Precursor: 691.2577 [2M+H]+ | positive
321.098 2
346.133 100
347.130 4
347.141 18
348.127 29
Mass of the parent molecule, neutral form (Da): 345.1244
Which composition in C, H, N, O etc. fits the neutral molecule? C18H20ClN3O2
Instrument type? Bruker timsTOF Pro 2
Collision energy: 40 eV
CCS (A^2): 251.6
